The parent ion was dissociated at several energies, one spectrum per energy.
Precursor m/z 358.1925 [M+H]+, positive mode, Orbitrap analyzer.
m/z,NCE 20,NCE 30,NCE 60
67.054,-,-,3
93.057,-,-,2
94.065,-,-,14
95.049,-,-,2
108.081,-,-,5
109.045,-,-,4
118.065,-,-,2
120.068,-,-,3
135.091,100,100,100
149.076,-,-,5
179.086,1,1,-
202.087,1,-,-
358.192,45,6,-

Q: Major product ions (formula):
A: 135.091 C8H11N2+; 94.065 C6H8N+
Q: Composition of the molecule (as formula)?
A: C20H24FN3O2
Q: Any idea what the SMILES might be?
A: C1COCCC1(C(=O)NC1CCCc2nn(C)cc21)c1cccc(F)c1
